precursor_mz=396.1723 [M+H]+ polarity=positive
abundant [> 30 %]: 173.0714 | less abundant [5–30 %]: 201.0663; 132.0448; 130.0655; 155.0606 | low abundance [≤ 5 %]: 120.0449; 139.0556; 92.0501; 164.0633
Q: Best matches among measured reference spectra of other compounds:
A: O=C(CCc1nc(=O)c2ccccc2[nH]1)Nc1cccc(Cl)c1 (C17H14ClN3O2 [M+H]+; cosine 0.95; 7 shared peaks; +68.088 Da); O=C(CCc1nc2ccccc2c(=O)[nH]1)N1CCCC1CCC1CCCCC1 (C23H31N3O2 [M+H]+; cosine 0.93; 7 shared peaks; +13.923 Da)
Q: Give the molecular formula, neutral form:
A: C22H22FN3O3
Q: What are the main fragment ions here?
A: 201.0663 C11H9N2O2+, 173.0714 C10H9N2O+, 132.0448 C8H6NO+
Q: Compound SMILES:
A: COc1ccc(C2CCCN2C(=O)CCc2nc3ccccc3c(=O)[nH]2)cc1F
Q: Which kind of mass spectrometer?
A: Bruker timsTOF Pro 2
Q: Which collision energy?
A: 60 eV
Q: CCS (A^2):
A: 197.8
